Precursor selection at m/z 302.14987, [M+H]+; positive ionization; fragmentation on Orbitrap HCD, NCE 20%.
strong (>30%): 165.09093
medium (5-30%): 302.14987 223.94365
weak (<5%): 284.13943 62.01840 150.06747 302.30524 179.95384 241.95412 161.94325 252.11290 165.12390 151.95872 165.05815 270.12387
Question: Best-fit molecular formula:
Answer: C16H19N3O3
Question: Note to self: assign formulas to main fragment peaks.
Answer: 284.13943 C16H18N3O2+, 165.09093 C10H13O2+, 150.06747 C9H10O2+
Question: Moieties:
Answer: amide, methoxy, benzene ring
Question: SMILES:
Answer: c1ncc(C)nc1C(=O)NCCc1ccc(OC)c(OC)c1
